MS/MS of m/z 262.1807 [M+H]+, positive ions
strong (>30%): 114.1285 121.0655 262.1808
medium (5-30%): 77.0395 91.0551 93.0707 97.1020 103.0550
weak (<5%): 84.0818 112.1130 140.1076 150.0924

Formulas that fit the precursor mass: C9H23N7S (-0.5 ppm), C16H23NO2 (+2.1 ppm), C13H24FNO3 (-2.3 ppm); 5 CHNOPSFCl formulas within 10 ppm
Which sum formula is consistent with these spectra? C16H23NO2
What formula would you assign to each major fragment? 121.0655 C8H9O+; 114.1285 C7H16N+; 103.0550 C8H7+; 97.1020 C7H13+; 93.0707 C7H9+; 91.0551 C7H7+; 77.0395 C6H5+
What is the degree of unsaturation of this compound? 6
Notes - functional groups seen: amide, phenol, benzene ring, piperidine
What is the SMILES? CC1C(C)CCCN1C(=O)C(C)c1cccc(O)c1
Instrument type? Bruker timsTOF Pro 2
Which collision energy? 20/40/60 eV combined
Collision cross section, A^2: 162.9
